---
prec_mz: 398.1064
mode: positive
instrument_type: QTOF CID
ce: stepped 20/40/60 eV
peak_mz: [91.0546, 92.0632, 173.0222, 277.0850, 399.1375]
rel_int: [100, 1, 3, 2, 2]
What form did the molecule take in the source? [M+H]+. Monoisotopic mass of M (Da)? 397.0984. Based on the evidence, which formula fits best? C21H19NO5S. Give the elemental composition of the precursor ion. C21H20NO5S+. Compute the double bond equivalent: 13. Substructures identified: amide; sulfone; benzene ring. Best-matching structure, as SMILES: O=C(c1cc2ccccc2oc1=O)N(Cc1ccccc1)C1CCS(=O)(=O)C1.
